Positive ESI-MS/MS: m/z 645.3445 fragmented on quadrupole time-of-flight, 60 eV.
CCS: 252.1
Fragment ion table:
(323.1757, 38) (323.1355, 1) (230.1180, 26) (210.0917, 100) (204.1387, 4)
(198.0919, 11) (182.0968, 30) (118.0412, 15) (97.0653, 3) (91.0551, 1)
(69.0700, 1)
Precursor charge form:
[2M+H]+
How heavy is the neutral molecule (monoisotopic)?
322.1681
Which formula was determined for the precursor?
C40H45N4O4+
Assign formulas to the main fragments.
323.1757 C20H23N2O2+; 230.1180 C14H16NO2+; 210.0917 C14H12NO+; 198.0919 C13H12NO+; 182.0968 C13H12N+
Assignment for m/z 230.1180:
C14H16NO2+
Predicted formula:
C20H22N2O2
RDB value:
11
Which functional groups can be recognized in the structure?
amide; benzene ring
What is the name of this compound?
4-[(cyclopentylformamido)methyl]-N-phenylbenzamide
Tentative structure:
O=C(Nc1ccccc1)c1ccc(CNC(=O)C2CCCC2)cc1
